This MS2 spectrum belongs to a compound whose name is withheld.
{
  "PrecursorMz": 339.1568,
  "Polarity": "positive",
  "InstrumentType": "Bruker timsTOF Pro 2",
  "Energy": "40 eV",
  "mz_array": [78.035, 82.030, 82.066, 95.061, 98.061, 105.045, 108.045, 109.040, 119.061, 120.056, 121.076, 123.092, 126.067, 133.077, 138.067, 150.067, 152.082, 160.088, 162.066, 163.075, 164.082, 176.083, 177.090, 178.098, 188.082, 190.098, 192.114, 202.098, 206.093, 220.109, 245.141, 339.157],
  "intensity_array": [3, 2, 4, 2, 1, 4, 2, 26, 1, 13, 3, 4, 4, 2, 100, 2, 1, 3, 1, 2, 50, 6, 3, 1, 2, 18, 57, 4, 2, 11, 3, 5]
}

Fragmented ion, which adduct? [M+H]+. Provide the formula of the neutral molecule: C17H18N6O2. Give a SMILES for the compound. COc1ccnc(N2CCC(c3nc(-c4ccccn4)no3)CC2)n1.
